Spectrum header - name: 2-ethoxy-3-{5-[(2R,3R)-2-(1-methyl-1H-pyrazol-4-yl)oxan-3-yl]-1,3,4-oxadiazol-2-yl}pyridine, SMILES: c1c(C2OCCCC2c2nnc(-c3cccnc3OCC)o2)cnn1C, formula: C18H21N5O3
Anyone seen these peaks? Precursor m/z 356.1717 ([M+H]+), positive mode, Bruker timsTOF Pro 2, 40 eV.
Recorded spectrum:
Mass: 95.061 109.040 121.040 122.025 137.035 150.056 165.066 165.103 190.062 207.125 218.093 310.130
Height: 49 14 23 58 32 59 14 25 100 27 73 17
assignment: [C5H7N2+] [C5H5N2O+] [C6H5N2O+] [C6H4NO2+] [C6H5N2O2+] - - [C9H13N2O+] [C9H8N3O2+] [C10H15N4O+] [C11H12N3O2+] [C16H16N5O2+]
